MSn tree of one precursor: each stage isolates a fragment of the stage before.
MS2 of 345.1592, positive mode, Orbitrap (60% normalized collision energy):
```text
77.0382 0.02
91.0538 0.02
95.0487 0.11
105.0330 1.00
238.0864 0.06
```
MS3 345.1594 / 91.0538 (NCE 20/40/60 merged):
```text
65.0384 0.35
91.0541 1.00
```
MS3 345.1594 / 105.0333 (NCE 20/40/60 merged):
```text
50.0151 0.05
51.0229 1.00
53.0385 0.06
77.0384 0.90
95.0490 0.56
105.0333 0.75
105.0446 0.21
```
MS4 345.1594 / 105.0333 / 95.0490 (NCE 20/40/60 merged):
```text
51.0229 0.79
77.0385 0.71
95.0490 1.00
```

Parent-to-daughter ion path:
C22H21N2O2+, minus C15H14N2O2 gives C7H7+
C22H21N2O2+, minus C15H16N2O gives C7H5O+
Question: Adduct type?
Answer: [M+H]+
Question: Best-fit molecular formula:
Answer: C22H20N2O2
Question: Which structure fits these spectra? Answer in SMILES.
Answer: CN(C(=O)c1ccccc1)c1ccccc1C(=O)NCc1ccccc1
